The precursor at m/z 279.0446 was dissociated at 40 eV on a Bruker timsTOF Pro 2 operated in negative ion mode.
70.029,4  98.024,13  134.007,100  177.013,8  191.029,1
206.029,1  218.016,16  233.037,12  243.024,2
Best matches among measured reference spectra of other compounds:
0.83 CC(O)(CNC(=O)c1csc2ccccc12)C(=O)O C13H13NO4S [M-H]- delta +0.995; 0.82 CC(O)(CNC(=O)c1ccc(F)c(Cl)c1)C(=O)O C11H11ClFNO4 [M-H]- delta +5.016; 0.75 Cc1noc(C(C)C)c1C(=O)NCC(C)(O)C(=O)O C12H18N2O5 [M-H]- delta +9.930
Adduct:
[M-H]-
Monoisotopic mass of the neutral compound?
280.0518
Provide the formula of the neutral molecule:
C12H12N2O4S
Give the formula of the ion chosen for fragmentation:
C12H11N2O4S-
What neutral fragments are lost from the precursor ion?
CH2O2 (formic acid (or H2O + CO)) to 233.037
Unsaturation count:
8
What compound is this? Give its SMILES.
CC(O)(CNC(=O)c1cnc2ccsc2c1)C(=O)O
